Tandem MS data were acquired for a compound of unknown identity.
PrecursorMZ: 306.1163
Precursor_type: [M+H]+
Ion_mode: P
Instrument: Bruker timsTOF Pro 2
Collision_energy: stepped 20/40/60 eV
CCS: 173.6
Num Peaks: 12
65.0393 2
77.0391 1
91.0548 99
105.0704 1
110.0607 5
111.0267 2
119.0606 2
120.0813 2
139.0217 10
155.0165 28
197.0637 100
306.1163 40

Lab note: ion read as [M+H]+, so M = 306.1163 - 1.0073 = 305.1090 Da.
Mass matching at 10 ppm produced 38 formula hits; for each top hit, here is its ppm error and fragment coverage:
C16H19NO3S +1.5 ppm, 98%
C10H20N5O2PS +4.9 ppm, 100%
C9H16FN7O2S +6.6 ppm, 99%
C13H23NO3S2 -9.5 ppm, 98%
Candidates C16H19NO3S and C10H20N5O2PS share identical fragment coverage; final call C16H19NO3S (+1.5 ppm, RDBE 8).
Candidate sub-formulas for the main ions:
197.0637 C10H13O2S+, loss of C6H7NO
155.0165 C7H7O2S+, loss of C9H13NO
139.0217 C7H7OS+, loss of C9H13NO2
110.0607 C6H8NO+, loss of C10H12O2S
91.0548 C7H7+, loss of C9H13NO3S
Rough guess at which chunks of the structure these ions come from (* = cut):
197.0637 *CCCS(=O)(=O)c1ccc(C)cc1
155.0165 *S(=O)(=O)c1ccc(C)cc1
110.0607 *Oc1ccc(C)nc1
91.0548 *c1ccc(C)cc1
Confirmed: Cc1ccc(S(=O)(=O)CCCOc2ccc(C)nc2)cc1 (C16H19NO3S).
